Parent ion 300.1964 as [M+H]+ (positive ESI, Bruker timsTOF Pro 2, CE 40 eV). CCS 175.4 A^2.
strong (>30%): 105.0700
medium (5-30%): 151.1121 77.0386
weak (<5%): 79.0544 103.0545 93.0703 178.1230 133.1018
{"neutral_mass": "299.1885", "precursor_ion": "C19H26NO2+", "fragments": "151.1121 C10H15O+, 105.0700 C8H9+, 77.0386 C6H5+", "diagnostic_ions": "77.0386 = phenyl", "formula": "C19H25NO2", "rdbe": "8", "groups": "amide, alcohol, benzene ring", "smiles": "Cc1ccccc1CNC(=O)C12CC3CC(CC(O)(C3)C1)C2"}
